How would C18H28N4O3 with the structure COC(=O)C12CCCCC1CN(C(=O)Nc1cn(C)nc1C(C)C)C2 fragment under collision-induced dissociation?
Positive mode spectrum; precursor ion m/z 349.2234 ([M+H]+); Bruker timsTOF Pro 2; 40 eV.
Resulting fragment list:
95.086 3 C7H11+
124.051 48 C5H6N3O+
124.113 19 C8H14N+
166.098 100 C8H12N3O+
182.118 3 C10H16NO2+
184.134 3 C10H18NO2+
CCS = 194.2
